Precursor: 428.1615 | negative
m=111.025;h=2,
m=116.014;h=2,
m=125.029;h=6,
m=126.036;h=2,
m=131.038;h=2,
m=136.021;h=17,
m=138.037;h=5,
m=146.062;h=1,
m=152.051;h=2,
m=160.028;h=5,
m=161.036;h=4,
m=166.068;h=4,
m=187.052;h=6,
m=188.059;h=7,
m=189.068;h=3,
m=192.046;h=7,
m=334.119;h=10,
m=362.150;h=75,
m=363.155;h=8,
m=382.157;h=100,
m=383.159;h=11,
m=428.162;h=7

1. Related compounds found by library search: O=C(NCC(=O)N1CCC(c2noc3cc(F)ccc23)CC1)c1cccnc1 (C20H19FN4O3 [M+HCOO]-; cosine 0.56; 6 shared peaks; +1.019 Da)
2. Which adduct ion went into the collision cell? [M+HCOO]-
3. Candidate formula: C21H22FN3O3
4. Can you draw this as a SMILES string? O=C(CN1CCOc2cccc(F)c21)NCc1cccc(C(=O)NC2CC2)c1
5. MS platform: Bruker timsTOF Pro 2
6. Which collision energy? stepped 20/40/60 eV
7. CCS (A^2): 197.6
